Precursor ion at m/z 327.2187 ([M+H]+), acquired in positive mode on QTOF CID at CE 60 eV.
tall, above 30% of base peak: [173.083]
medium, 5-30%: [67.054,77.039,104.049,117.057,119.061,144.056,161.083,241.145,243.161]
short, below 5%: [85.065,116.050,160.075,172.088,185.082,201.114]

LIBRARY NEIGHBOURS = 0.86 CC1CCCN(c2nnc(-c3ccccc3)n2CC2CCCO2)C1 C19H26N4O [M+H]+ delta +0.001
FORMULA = C19H26N4O
FRAGMENTS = 243.161 C14H19N4+; 241.145 C14H17N4+; 173.083 C9H9N4+; 161.083 C8H9N4+; 144.056 C8H6N3+
DIAGNOSTIC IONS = 77.039 = phenyl
GROUPS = benzene ring; pyrrolidine
SMILES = CC1CN(c2nnc(-c3ccccc3)n2CC2CCCO2)CC1C
